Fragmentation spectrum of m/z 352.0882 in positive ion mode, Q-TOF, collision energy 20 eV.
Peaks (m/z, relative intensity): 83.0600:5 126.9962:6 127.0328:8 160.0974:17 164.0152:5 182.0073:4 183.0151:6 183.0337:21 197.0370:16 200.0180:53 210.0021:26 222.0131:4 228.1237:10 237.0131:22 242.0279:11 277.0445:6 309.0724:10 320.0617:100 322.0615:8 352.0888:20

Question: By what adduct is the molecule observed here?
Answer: [M+H]+
Question: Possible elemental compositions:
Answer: C14H14FN5O3S (+2.2 ppm), C12H19FN3O4PS (-2.5 ppm), C10H23Cl2N3O4S (+6.5 ppm); 105 CHNOPSFCl formulas within 10 ppm
Question: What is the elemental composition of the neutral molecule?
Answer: C14H14FN5O3S
Question: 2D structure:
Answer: COC(=O)c1cc(NC(=O)CSc2nnnn2C2CC2)ccc1F
